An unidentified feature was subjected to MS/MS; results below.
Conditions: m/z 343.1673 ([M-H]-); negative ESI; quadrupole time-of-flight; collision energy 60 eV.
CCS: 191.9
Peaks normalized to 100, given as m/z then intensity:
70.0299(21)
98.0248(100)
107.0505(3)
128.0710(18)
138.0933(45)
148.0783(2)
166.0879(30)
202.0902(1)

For [M-H]- the neutral molecule weighs 343.1673 + 1.0073 = 344.1746.
The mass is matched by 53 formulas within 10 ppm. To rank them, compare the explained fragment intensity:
C16H25FN2O5 -0.5 ppm, 100%
C12H24N8O2S +0.8 ppm, 100%
C19H24N2O4 +2.8 ppm, 100%
C17H21FN6O -4.4 ppm, 100%
Tie-break: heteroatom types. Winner C19H24N2O4 (+2.8 ppm, RDBE 9); runner-up C16H25FN2O5 needs more element kinds.
Interpreting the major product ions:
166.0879 C9H12NO2-, loss of C10H11NO2
138.0933 C8H12NO-, loss of C11H11NO3
128.0710 C6H10NO2-, loss of C13H13NO2
98.0248 C4H4NO2-, loss of C15H19NO2
70.0299 C3H4NO-, loss of C16H19NO3
We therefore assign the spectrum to CC(c1ccccc1)N1CC(C(=O)N2CCCC(C(=O)O)C2)CC1=O, a compound of formula C19H24N2O4.
